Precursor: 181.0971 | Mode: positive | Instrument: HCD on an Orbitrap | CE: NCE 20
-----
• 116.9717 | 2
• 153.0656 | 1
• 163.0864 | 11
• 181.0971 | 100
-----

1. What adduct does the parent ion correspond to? [M+H]+
2. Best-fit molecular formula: C9H12N2O2
3. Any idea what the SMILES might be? CC1CCCc2ncc(C(=O)O)n21
